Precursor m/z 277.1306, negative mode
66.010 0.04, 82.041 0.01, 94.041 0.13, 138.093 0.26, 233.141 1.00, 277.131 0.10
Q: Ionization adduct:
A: [M-H]-
Q: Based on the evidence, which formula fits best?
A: C13H18N4O3
Q: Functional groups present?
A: carboxylic acid, amide
Q: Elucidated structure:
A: Cn1ncc(CNC(=O)C2(C(=O)O)CC3(CCC3)C2)n1
Q: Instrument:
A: Orbitrap ID-X
Q: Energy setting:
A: NCE 15%
